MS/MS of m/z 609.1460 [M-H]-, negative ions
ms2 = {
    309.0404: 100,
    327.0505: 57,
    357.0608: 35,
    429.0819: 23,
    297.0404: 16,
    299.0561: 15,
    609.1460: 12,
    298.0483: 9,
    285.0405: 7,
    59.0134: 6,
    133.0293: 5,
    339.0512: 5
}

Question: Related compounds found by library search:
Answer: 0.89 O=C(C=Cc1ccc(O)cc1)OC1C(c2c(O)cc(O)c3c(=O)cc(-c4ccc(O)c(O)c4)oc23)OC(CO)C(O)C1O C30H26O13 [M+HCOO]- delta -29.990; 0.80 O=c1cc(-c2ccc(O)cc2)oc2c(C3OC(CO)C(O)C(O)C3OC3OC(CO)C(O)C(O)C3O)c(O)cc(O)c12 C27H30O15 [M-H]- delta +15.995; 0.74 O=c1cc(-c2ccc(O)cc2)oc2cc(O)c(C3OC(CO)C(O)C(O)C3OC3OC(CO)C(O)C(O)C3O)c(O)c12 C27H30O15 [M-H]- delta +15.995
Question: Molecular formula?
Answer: C27H30O16
Question: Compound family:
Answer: Phenylpropanoids and polyketides > Flavonoids
Question: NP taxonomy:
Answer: Shikimates and Phenylpropanoids / Flavonoids
Question: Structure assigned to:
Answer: 2''-O-beta-L-galactopyranosylorientin
Question: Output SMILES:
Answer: O=c1cc(-c2ccc(O)c(O)c2)oc2c(C3OC(CO)C(O)C(O)C3OC3OC(CO)C(O)C(O)C3O)c(O)cc(O)c12
Question: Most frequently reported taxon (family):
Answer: Ranunculaceae
Question: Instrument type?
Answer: Orbitrap ID-X
Question: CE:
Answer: stepped or merged NCE 20/30/45/60
